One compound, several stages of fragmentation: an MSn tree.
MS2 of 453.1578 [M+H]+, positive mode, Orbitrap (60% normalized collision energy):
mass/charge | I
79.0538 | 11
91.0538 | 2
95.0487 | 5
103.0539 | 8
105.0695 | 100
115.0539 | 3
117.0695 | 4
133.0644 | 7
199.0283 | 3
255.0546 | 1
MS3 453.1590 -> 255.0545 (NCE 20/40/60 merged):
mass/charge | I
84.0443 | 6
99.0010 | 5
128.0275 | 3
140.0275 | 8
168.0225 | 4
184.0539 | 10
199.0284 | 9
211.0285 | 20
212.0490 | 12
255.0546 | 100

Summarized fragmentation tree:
C23H25N4O4S+ -(C14H14O)-> C9H11N4O3S+
- Composition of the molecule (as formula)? C23H24N4O4S
- Give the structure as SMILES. c1(OCC(O)Cn2c(SCCc3ccccc3)nc3c2c(=O)[nH]c(=O)n3C)ccccc1
